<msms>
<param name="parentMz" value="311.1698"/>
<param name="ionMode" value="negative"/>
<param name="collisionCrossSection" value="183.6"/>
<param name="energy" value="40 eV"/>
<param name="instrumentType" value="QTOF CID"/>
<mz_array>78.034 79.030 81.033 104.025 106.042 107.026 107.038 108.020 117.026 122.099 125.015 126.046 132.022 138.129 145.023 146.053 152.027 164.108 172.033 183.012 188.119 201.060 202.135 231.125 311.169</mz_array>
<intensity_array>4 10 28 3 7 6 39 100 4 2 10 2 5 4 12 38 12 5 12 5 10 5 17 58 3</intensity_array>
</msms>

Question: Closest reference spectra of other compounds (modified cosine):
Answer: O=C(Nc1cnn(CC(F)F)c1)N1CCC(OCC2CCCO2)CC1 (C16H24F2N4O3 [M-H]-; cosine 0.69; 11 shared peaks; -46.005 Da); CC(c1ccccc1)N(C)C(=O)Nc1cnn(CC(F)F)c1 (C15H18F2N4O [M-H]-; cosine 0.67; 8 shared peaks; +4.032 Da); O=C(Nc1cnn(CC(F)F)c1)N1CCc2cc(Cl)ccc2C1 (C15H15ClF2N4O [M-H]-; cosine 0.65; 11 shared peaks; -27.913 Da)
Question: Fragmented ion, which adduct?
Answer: [M-H]-
Question: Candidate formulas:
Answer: C10H28N6OS2 (+1.5 ppm), C15H22F2N4O (+2.9 ppm), C18H21FN4 (+6.6 ppm); 23 CHNOPSFCl formulas within 10 ppm
Question: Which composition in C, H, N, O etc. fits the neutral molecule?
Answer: C15H22F2N4O
Question: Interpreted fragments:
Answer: 231.125 C12H15N4O-, 172.033 C6H4F2N3O-, 164.108 C10H14NO-, 152.027 C6H3FN3O-, 146.053 C5H6F2N3-, 108.020 C4H2N3O-, 107.026 C5H3N2O-, 79.030 C4H3N2-
Question: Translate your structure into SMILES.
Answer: CC(C)(C)C1=CCN(C(=O)Nc2cnn(CC(F)F)c2)CC1
